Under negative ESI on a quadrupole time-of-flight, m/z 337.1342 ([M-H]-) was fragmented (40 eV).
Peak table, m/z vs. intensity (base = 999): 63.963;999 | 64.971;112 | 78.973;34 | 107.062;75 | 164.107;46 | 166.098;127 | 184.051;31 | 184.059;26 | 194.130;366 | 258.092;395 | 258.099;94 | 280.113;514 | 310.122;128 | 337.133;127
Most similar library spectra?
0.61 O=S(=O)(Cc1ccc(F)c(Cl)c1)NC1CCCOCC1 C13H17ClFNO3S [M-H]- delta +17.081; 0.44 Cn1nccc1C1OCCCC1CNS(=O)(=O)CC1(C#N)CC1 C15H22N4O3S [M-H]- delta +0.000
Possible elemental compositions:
C13H16F2N8O (-0.1 ppm), C15H22N4O3S (+0.6 ppm), C16H15FN8 (+3.3 ppm); 52 CHNOPSFCl formulas within 10 ppm
Q: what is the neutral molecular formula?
C15H22N4O3S
Report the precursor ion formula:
C15H21N4O3S-
Fragment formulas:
280.113 C13H18N3O2S-, 258.092 C10H16N3O3S-, 63.963 O2S-
Which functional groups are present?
nitrile; sulfonamide; pyrazole
Please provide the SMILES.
CCn1cc(C2OCCCC2NS(=O)(=O)CC2(C#N)CC2)cn1
